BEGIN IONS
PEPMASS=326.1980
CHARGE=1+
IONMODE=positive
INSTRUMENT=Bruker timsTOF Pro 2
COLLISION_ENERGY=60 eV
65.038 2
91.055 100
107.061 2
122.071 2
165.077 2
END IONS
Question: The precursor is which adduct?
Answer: [M+H]+
Question: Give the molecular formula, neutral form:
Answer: C18H23N5O
Question: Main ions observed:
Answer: 91.055 C7H7+
Question: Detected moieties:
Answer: amide, tertiary amine, benzene ring, piperazine
Question: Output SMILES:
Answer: CCC(c1ccccc1)N1CCN(c2ccc(C(N)=O)nn2)CC1
Question: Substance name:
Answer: 6-[4-(1-phenylpropyl)piperazin-1-yl]pyridazine-3-carboxamide
